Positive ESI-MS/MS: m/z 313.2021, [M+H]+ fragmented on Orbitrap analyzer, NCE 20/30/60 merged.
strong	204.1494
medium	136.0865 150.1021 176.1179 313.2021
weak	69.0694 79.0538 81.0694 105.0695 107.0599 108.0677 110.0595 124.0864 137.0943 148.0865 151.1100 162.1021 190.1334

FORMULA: C18H24N4O
SMILES: Cc1cc(N2CCC(COc3ccncc3C)CC2)nc(C)n1
